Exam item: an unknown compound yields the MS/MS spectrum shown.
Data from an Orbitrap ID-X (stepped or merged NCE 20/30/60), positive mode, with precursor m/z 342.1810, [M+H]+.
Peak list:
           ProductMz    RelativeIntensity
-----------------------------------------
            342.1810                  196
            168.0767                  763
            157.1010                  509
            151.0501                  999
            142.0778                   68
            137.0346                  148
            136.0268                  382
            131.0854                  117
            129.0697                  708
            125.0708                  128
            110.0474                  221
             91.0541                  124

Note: [M+H]+ assumed; M = 342.1810 - 1.0073 = 341.1737 Da.
A 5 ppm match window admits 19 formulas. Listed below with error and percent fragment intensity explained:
C19H23N3O3 -0.6 ppm, 100%
C13H24N7O2P +2.4 ppm, 100%
C12H20FN9O2 +3.9 ppm, 100%
C16H24FN3O4 -4.0 ppm, 100%
Equal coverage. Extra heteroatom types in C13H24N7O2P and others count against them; C19H23N3O3 stands (-0.6 ppm, RDBE 10).
Consistent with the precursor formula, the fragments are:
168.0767 C7H10N3O2+, loss of C12H14O
157.1010 C12H13+, loss of C7H11N3O3
151.0501 C7H7N2O2+, loss of C12H17NO
137.0346 C6H5N2O2+, loss of C13H19NO
136.0268 C6H4N2O2+, loss of C13H20NO
129.0697 C10H9+, loss of C9H15N3O3
125.0708 C6H9N2O+, loss of C13H15NO2
110.0474 C5H6N2O+, loss of C14H18NO2
91.0541 C7H7+, loss of C12H17N3O3; benzyl/tropylium
Result: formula C19H23N3O3, SMILES COc1ccc(NC(=O)NC(CC2CCOC2)c2ccccc2)cn1
